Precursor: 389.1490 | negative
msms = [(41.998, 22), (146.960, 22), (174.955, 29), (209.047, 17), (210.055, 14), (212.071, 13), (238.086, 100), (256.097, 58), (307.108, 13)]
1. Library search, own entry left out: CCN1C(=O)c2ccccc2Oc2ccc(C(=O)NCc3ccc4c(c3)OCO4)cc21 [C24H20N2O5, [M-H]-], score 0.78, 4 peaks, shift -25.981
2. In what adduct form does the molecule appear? [M-H]-
3. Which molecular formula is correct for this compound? C23H22N2O4
4. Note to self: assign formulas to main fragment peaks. 256.097 C15H14NO3-; 238.086 C15H12NO2-; 41.998 CNO-
5. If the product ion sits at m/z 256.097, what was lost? C8H7NO
6. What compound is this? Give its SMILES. c1(CC(C)NC(=O)c2ccc3c(c2)N(CC)C(=O)c2ccccc2O3)ccco1
7. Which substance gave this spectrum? 10-ETHYL-N-[1-(2-FURYL)-2-PROPANYL]-11-OXO-10,11-DIHYDRODIBENZO[B,F][1,4]OXAZEPINE-8-CARBOXAMIDE
8. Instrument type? Orbitrap ID-X
9. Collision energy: 45% (normalized)
